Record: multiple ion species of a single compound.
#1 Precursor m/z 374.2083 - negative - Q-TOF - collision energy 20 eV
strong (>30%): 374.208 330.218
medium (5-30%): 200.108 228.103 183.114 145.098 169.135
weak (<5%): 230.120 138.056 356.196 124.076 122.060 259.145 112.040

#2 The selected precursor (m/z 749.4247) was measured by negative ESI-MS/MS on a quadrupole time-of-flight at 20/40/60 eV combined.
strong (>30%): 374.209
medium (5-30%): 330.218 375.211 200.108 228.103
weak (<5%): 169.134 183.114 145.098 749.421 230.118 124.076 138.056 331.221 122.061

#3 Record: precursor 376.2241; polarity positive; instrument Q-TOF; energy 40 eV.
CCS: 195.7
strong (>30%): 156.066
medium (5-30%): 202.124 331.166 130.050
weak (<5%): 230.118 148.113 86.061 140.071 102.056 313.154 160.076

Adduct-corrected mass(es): 375.2156 from 374.2083 as [M-H]-; 375.2160 from 749.4247 as [2M-H]-; 375.2168 from 376.2241 as [M+H]+.
Composition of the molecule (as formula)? C20H29N3O4. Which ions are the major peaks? from the [M-H]- precursor, 330.218 C19H28N3O2-, 228.103 C14H14NO2-, 200.108 C13H14NO-, 183.114 C9H15N2O2-, 145.098 C6H13N2O2-. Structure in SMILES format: Cc1cc(C)c(N2CC(C(=O)N(CCN(C)C)CC(=O)O)CC2=O)c(C)c1.
